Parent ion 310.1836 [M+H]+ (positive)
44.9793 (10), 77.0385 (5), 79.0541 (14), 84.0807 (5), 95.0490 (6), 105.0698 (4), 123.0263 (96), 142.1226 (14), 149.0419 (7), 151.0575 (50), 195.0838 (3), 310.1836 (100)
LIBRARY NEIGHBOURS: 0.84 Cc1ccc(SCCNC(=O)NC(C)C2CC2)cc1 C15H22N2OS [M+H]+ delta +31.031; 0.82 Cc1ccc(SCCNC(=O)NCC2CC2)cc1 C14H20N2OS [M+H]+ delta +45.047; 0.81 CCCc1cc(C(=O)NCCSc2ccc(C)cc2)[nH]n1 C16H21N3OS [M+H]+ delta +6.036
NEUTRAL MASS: 309.1763
FORMULA: C17H27NO2S
FRAGMENTS: 151.0575 C9H11S+; 142.1226 C8H16NO+; 123.0263 C7H7S+; 79.0541 C6H7+; 44.9793 CHS+
RDBE: 5
SMILES: Cc1ccc(SCCOCCN2CC(C)OC(C)C2)cc1
INSTRUMENT: Orbitrap ID-X, MSn scans merged into one pseudo-MS2
COLLISION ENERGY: stepped or merged NCE 15/20/30/40/60
